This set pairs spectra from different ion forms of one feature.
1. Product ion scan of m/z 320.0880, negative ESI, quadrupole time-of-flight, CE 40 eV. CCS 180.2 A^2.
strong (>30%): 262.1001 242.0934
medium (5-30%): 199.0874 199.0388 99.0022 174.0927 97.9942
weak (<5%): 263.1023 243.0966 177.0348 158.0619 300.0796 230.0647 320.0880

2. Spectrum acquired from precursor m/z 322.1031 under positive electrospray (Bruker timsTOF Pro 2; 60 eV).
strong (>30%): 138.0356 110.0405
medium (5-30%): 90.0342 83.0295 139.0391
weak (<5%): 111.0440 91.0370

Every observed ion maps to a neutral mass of 321.0953 from 320.0880 as [M-H]-; 321.0958 from 322.1031 as [M+H]+.
{"formula": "C15H16FN3O2S", "fragments": "from the [M+H]+ precursor, 138.0356 C7H5FNO+, 110.0405 C6H5FN+, 90.0342 C6H4N+", "smiles": "CC(C)CC(=O)Nc1ccc(C(=O)Nc2nccs2)cc1F"}
